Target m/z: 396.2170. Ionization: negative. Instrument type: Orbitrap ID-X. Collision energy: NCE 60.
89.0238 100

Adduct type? [M+Cl]-. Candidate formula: C19H31N5O2. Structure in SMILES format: O=C(NC1CCOC2(CCCCC2)C1)N1CCCC(Cn2ccnn2)C1.
